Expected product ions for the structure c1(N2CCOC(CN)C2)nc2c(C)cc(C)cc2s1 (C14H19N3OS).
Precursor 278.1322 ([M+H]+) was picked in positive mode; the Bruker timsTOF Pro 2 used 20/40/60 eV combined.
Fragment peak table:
Product m/z | 278.133 | 205.080 | 261.106 | 164.053 | 178.066 | 163.043 | 189.049 | 223.091 | 137.042 | 191.065 | 148.023 | 162.038 | 177.054 | 235.091 | 152.054 | 203.065 | 91.055 | 130.066 | 145.086
INTENSITY | 999 | 613 | 221 | 165 | 130 | 93 | 70 | 69 | 66 | 58 | 58 | 56 | 47 | 45 | 34 | 32 | 28 | 25 | 24
ann | C14H20N3OS+ | C11H13N2S+ | C14H17N2OS+ | C9H10NS+ | - | - | C10H9N2S+ | C11H15N2OS+ | - | C10H11N2S+ | C8H6NS+ | C9H8NS+ | - | C12H15N2OS+ | - | C11H11N2S+ | - | - | -
CCS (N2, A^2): 160.7
